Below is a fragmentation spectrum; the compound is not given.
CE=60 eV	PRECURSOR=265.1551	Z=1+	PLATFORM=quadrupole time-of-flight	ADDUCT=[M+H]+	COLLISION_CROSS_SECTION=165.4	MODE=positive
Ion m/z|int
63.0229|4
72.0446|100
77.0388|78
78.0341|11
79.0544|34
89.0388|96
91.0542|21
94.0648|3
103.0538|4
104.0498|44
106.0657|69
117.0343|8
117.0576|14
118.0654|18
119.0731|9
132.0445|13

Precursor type [M+H]+; M(neutral) = 265.1551 - 1.0073 = 264.1478 Da.
Candidates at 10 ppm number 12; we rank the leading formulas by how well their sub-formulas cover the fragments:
C14H20N2O3 +1.6 ppm, 99%
C12H17FN6 -7.8 ppm, 77%
C7H17FN8O2 +7.5 ppm, 37%
C8H21N6O2P +5.5 ppm, 30%
C7H20N8OS -1.0 ppm, 25%
C12H17FN6 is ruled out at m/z 117.0343, a fragment that C14H20N2O3 explains as C8H5O+.
best_formula=C14H20N2O3 ppm_error=+1.6 rdbe=6
Which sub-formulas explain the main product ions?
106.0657 C7H8N+, loss of C7H13NO3
104.0498 C7H6N+, loss of C7H15NO3
89.0388 C7H5+, loss of C7H16N2O3
77.0388 C6H5+, loss of C8H16N2O3; phenyl
72.0446 C3H6NO+, loss of C11H15NO2
The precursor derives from 5-(3-methoxypropanamido)-N,N,2-trimethylbenzamide (C14H20N2O3), SMILES COCCC(=O)Nc1ccc(C)c(C(=O)N(C)C)c1.
